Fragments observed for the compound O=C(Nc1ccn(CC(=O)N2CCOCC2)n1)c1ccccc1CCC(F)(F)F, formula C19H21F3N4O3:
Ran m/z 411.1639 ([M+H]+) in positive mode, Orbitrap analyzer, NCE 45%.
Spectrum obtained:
393.153 542
296.101 174
280.106 125
238.078 39
201.052 999
181.046 63
137.040 323
128.071 74
122.035 64
100.075 522
97.039 40
88.076 32
86.060 113
70.065 36
